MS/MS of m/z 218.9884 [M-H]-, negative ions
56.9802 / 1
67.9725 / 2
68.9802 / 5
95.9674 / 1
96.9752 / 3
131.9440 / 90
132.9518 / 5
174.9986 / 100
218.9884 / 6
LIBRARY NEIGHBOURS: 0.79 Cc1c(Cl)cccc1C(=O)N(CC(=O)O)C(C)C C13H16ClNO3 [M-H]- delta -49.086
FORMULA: C8H9ClO3S
SMILES: c1(C(=O)O)cc(OC(C)C)c(Cl)s1
NAME: 5-Chloro-4-isopropoxythiophene-2-carboxylic acid
INSTRUMENT: Orbitrap ID-X, MSn scans merged into one pseudo-MS2
COLLISION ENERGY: NCE 15/20/40/60 merged
